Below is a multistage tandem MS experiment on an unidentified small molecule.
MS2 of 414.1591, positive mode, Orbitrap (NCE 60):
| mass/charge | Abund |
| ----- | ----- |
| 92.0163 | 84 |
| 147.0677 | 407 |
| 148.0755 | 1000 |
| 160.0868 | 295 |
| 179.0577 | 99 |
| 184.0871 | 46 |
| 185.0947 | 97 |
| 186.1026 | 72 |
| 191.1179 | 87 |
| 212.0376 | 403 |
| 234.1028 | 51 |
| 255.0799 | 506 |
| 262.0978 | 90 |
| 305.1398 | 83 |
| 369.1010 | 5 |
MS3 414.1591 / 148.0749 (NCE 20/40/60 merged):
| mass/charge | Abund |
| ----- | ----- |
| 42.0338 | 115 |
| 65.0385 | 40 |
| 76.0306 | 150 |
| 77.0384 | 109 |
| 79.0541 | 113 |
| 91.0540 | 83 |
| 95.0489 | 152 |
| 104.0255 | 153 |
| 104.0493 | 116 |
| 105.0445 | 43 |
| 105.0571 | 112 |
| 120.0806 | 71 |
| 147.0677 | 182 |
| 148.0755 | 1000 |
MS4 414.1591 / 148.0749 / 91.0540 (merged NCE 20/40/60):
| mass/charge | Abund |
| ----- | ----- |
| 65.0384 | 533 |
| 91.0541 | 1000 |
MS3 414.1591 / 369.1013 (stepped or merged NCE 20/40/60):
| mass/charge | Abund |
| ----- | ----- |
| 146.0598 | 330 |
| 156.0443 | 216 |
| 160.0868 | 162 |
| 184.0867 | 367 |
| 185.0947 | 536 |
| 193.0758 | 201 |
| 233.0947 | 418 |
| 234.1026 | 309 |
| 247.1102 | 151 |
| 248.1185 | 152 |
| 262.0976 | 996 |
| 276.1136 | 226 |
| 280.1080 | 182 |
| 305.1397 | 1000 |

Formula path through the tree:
C20H24N5O3S+, minus C11H14N4O2S gives C9H10NO+, minus C2H3NO gives C7H7+
C20H24N5O3S+, minus C2H7N gives C18H17N4O3S+
1. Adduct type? [M+H]+
2. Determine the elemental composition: C20H23N5O3S
3. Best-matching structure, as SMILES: Cc1cc(-c2cccnc2)nn1CCNC(=O)c1ccc(S(=O)(=O)N(C)C)cc1
